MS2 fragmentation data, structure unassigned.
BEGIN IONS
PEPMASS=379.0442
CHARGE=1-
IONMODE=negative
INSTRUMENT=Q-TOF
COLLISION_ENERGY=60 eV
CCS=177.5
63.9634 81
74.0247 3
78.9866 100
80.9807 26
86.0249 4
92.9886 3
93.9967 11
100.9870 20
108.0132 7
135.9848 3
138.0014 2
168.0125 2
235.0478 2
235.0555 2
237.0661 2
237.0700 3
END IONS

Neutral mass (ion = [M-H]-): 379.0442 + 1.0073 = 380.0515 Da.
Formula: C13H17FN2O6S2, +0.7 ppm, RDBE 6 (one of 192 candidates at 10 ppm).
Observed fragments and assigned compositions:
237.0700 C11H13N2O2S-, loss of C2H3FO4S
135.9848 C6H2NOS-, loss of C7H14FNO5S
108.0132 C2H6NO2S-, loss of C11H10FNO4S
100.9870 C4H2FS-, loss of C9H14N2O6S
93.9967 CH4NO2S-, loss of C12H12FNO4S
86.0249 C3H4NO2-, loss of C10H12FNO4S2
80.9807 C4HS-, loss of C9H15FN2O6S
78.9866 CH3O2S-, loss of C12H13FN2O4S
63.9634 O2S-, loss of C13H16FN2O4S
Substructure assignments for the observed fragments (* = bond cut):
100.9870 *c1ccc(F)s1
93.9967 *N(*)S(C)(=O)=O
86.0249 *CN(*)CC(=O)O
80.9807 *c1ccc(*)s1
Structure: CS(=O)(=O)N(CC(=O)O)CC1CN(C(=O)c2ccc(F)s2)CCO1 (C13H17FN2O6S2).
